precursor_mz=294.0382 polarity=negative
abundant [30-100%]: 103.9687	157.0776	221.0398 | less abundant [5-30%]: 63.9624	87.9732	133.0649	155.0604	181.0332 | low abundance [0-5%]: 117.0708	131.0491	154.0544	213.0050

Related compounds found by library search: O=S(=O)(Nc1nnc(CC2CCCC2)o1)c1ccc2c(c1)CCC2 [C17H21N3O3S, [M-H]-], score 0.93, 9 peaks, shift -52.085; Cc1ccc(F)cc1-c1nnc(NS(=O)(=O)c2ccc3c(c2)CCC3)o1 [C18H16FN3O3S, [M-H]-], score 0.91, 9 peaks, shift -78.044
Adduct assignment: [M-H]-
Which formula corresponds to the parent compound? C12H13N3O2S2
Structural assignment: Cc1nnc(NS(=O)(=O)c2ccc3c(c2)CCC3)s1
What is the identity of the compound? N-(5-methyl-1,3,4-thiadiazol-2-yl)-2,3-dihydro-1H-indene-5-sulfonamide
Instrument: Bruker timsTOF Pro 2
Which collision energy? 60 eV
CCS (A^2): 168.9
